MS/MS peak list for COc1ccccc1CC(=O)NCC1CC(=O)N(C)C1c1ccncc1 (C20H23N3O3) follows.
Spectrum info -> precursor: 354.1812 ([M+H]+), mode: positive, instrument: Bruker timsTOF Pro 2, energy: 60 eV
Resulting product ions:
m/z	Height
80.050	33
91.055	100
93.070	8
105.045	11
110.061	11
117.058	12
118.065	11
120.077	15
121.065	19
130.066	30
132.077	10
146.061	13
